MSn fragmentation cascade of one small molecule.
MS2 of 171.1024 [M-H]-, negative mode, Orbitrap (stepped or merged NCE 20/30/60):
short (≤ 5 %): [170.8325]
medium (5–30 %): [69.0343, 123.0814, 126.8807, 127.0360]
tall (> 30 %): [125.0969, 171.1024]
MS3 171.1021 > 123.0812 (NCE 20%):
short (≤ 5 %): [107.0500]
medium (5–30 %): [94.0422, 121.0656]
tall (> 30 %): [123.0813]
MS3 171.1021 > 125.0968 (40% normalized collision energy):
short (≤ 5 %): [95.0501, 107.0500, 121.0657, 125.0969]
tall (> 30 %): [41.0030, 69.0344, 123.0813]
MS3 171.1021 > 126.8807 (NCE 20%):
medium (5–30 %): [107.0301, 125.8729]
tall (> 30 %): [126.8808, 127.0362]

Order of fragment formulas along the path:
C9H15O3- -(CH4O2)-> C8H11O-
C9H15O3- -(CH2O2)-> C8H13O-
1. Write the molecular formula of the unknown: C9H16O3
2. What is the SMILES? CCC1CCC(O)(C(=O)O)CC1
